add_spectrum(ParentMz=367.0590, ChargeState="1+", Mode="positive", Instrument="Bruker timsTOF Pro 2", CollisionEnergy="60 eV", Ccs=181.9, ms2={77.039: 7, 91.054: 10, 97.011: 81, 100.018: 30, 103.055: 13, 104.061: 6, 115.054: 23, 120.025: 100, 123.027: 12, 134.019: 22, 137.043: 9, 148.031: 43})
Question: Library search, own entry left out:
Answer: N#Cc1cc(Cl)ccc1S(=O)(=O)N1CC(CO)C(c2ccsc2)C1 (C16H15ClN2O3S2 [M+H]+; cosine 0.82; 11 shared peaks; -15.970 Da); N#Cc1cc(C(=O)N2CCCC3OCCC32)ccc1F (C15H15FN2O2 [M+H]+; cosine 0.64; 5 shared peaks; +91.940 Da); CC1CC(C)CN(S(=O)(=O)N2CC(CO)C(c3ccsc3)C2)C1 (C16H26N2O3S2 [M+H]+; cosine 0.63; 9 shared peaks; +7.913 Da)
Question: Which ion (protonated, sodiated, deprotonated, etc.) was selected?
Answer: [M+H]+
Question: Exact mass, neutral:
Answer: 366.0508
Question: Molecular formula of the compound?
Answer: C16H15FN2O3S2
Question: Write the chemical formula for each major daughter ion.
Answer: 134.019 C8H6S+; 123.027 C7H7S+; 120.025 C7H3FN+; 100.018 C7H2N+; 97.011 C5H5S+; 77.039 C6H5+
Question: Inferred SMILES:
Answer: N#Cc1cc(F)ccc1S(=O)(=O)N1CC(CO)C(c2ccsc2)C1
